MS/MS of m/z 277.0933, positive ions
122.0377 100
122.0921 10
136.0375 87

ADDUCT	[M+H]+
FORMULA	C12H12N4O4
FRAGMENTS	136.0375 C7H6NO2+
GROUPS	carboxylic acid; amide; pyrazole
SMILES	O=C(O)Cn1cc(NC(=O)c2cc(C3CC3)on2)cn1
INSTRUMENT	Bruker timsTOF Pro 2
COLLISION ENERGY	60 eV
CCS	169.7
